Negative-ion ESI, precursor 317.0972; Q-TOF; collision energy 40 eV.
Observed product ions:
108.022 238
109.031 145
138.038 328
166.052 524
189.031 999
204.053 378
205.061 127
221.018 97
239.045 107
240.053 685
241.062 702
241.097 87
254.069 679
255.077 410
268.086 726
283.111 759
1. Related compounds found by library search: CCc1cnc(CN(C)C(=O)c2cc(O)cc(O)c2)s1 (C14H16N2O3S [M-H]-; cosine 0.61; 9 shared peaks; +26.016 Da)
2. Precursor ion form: [M-H]-
3. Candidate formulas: C16H18N2O3S (+2.1 ppm), C14H20F2N2S2 (+2.8 ppm), C12H24ClFO4S (-7.3 ppm), C17H19O4P (+7.5 ppm), C9H18F3N4O3P (-7.5 ppm); 65 CHNOPSFCl formulas within 10 ppm
4. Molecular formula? C16H18N2O3S
5. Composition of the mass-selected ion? C16H17N2O3S-
6. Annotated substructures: amide, phenol, benzene ring, thiazole
7. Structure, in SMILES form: CN(Cc1nc2c(s1)CCCC2)C(=O)c1cc(O)cc(O)c1
